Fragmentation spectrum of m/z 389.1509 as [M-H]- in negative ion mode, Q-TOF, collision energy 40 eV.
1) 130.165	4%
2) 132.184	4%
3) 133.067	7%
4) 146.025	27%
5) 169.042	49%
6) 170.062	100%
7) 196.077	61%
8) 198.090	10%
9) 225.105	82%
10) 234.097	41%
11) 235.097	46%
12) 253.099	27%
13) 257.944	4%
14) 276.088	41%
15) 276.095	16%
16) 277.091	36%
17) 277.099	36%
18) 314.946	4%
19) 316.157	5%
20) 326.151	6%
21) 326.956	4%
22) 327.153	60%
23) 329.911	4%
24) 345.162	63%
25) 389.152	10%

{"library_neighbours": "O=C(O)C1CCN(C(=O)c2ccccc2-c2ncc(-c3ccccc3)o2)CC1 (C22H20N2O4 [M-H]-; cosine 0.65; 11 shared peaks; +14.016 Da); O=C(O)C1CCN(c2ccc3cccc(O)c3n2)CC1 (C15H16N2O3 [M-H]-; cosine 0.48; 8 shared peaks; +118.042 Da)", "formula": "C23H22N2O4", "smiles": "Cc1ccc(-c2cnc(-c3ccccc3C(=O)N3CCC(C(=O)O)CC3)o2)cc1", "name": "1-{2-[5-(4-methylphenyl)-1,3-oxazol-2-yl]benzoyl}piperidine-4-carboxylic acid"}
